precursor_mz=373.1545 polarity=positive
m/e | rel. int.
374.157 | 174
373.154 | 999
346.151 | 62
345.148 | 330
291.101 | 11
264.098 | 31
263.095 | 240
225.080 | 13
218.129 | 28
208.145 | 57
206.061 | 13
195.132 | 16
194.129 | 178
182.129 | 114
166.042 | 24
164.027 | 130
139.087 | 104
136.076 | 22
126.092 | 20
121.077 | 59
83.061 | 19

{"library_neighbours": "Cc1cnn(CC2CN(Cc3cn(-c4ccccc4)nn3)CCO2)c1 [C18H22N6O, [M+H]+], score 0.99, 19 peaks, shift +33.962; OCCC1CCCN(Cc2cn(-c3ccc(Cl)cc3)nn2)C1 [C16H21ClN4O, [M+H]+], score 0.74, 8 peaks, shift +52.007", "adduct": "[M+H]+", "formula": "C18H21ClN6O", "smiles": "Cc1cnn(CC2CN(Cc3cn(-c4ccc(Cl)cc4)nn3)CCO2)c1", "instrument": "Bruker timsTOF Pro 2", "collision_energy": "20 eV", "ccs": "191.3"}
